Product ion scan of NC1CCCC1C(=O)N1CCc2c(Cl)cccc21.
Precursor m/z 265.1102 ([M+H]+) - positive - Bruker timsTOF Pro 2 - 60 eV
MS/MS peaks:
67.0550 (7, C5H7+), 70.0662 (4, C4H8N+), 84.0813 (30, C5H10N+), 89.0396 (5, C7H5+), 90.0467 (4, C7H6+), 91.0549 (79, C7H7+), 94.0656 (5, C6H8N+), 95.0500 (9, C6H7O+), 116.0496 (6, C8H6N+), 117.0579 (73, C8H7N+), 118.0658 (100, C8H8N+), 119.0733 (79, C8H9N+), 126.0342 (11, C9H4N+), 127.0417 (15, C9H5N+), 145.0516 (10), 152.0265 (4, C8H7ClN+), 154.0422 (58, C8H9ClN+), 162.0113 (42, C9H5ClN+)
Ion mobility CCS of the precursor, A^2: 162.2
